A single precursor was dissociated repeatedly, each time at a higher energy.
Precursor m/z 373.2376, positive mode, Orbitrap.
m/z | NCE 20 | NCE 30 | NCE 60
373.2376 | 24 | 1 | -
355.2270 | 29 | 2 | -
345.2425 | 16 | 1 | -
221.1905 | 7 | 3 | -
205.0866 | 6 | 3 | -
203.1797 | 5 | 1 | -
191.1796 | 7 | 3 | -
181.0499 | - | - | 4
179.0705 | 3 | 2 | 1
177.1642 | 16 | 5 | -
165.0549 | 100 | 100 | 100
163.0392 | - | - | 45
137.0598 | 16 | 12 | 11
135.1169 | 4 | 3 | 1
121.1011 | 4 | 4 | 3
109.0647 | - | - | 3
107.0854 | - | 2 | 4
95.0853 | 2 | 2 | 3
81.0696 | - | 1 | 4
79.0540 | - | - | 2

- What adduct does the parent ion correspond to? [M+H]+
- Neutral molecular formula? C23H32O4
- Which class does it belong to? Carbonyl compounds
- Proposed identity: LL-Z1272.Episilon
- Structure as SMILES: C1(=O)CCC(C)C(C)(CCC(C)=CCc2c(O)cc(C)c(C=O)c2O)C1C
